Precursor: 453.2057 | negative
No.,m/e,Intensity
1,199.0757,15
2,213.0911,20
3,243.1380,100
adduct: [M-H]-
neutral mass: 454.2144
candidate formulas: C20H28F2N6O4 (-2.3 ppm), C30H30O4 (-3.2 ppm), C14H34Cl2F2N8O2 (-4.4 ppm); 86 CHNOPSFCl formulas within 5 ppm
formula: C30H30O4
class: Benzene and substituted derivatives / Biphenyls and derivatives
groups: carboxylic acid; ketone; benzene ring
name: Biphenylindanone A
smiles: Cc1c(OCc2cccc(-c3ccc(C(=O)O)cc3)c2)cc2c(c1C)C(=O)C(C1CCCC1)C2
instrument: Orbitrap ID-X
collision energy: 60% (normalized)
